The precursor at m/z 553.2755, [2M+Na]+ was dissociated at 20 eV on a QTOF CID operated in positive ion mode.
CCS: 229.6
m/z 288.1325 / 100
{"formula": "C13H19N3O3"}
